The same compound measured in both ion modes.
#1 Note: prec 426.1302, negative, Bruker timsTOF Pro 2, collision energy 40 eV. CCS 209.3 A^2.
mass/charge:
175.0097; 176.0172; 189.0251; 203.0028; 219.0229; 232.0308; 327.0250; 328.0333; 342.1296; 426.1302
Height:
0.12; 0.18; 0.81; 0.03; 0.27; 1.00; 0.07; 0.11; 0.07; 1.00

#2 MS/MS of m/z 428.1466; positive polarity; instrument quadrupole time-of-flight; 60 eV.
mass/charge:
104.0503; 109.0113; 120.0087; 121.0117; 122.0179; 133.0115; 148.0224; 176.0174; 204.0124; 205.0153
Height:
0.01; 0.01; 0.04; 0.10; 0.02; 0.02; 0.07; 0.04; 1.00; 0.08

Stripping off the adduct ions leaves 427.1375 from 426.1302 as [M-H]-; 427.1393 from 428.1466 as [M+H]+.
Question: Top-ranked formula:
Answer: C22H25N3O2S2
Question: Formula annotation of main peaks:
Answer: from the [M+H]+ precursor, 204.0124 C10H6NO2S+, 176.0174 C9H6NOS+, 148.0224 C8H6NS+, 121.0117 C7H5S+, 120.0087 C6H2NO2+
Question: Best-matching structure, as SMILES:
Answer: CC1CCN(C(CNC(=O)c2ccc(-c3cccs3)[nH]c2=O)c2cccs2)CC1
